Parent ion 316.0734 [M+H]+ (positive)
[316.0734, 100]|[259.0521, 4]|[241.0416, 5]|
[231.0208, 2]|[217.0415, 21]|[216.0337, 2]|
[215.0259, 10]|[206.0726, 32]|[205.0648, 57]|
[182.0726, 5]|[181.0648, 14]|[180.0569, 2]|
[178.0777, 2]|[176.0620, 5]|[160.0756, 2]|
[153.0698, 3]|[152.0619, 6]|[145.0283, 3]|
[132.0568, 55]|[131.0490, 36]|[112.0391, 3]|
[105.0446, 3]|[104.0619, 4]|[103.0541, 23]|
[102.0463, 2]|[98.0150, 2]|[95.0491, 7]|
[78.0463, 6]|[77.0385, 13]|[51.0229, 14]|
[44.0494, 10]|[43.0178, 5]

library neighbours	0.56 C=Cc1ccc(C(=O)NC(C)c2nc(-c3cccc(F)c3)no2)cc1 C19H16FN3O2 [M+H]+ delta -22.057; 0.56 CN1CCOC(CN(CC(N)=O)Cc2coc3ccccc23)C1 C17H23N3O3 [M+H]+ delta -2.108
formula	C17H14ClNO3
smiles	CN1CC(O)=C(c2ccccc2Oc2ccc(Cl)cc2)C1=O
instrument	Orbitrap ID-X, MSn scans merged into one pseudo-MS2
collision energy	NCE 20/40/45/60 merged
